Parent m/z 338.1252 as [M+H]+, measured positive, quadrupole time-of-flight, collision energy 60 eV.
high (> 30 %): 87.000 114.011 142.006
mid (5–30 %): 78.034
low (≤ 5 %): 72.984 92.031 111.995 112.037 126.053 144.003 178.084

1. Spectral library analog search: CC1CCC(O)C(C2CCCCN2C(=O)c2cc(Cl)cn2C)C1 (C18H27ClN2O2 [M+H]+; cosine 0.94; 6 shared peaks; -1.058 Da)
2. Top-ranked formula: C14H19ClF3N3O
3. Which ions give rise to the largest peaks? 142.006 C6H5ClNO+, 126.053 C4H7F3N+, 114.011 C5H5ClN+, 78.034 C5H4N+
4. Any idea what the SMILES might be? FC(F)(F)CN1CCCC(CNC(=O)c2cc(Cl)cn2C)C1
5. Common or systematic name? 4-chloro-1-methyl-N-{[1-(2,2,2-trifluoroethyl)piperidin-3-yl]methyl}-1H-pyrrole-2-carboxamide
